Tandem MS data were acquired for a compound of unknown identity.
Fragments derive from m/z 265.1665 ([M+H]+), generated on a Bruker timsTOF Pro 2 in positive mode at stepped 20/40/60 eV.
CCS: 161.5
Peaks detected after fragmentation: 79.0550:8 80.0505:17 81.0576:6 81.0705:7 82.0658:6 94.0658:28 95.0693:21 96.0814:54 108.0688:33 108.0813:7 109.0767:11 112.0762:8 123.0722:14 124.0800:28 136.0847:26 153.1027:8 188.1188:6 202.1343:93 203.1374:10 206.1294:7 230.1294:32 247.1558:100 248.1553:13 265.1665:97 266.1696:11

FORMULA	C13H20N4O2
SMILES	C(c1cc(C)ncn1)N1CCCC(O)(CC(N)=O)C1
